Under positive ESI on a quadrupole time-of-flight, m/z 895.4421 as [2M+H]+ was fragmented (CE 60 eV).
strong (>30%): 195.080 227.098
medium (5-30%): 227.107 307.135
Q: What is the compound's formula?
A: C26H29N3O4
Q: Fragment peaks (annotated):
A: 227.107 C15H15O2+, 195.080 C14H11O+
Q: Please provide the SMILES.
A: COc1cc(CN(C)C(=O)c2cc(N3CCOCC3)ccn2)ccc1OCc1ccccc1
